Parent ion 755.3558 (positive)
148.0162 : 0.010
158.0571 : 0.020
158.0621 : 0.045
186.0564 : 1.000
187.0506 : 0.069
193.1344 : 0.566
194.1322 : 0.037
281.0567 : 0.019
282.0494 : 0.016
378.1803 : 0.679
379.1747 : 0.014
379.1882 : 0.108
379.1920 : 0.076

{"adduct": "[2M+H]+", "formula": "C22H23N3O3", "smiles": "Cc1c(NC(=O)Cc2cc3ccccc3[nH]c2=O)cccc1N1CCOCC1", "instrument": "Bruker timsTOF Pro 2", "collision_energy": "40 eV", "ccs": "254.0"}
